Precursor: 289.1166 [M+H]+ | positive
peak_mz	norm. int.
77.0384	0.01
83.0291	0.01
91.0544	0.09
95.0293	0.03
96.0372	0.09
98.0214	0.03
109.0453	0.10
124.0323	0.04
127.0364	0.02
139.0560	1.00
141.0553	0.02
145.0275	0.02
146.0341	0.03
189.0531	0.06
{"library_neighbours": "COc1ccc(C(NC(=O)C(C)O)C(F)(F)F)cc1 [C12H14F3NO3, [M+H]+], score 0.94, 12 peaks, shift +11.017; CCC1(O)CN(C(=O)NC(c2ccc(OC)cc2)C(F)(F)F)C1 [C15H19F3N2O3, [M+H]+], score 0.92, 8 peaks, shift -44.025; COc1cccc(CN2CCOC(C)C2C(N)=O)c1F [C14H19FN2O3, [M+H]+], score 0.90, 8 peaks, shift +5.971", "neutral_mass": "288.1086", "formula": "C13H15F3N2O2", "rdbe": "6", "groups": "methoxy, urea, benzene ring, trifluoromethyl", "smiles": "C=CCNC(=O)NC(c1ccc(OC)cc1)C(F)(F)F", "instrument": "Bruker timsTOF Pro 2", "collision_energy": "60 eV", "ccs": "158.3"}
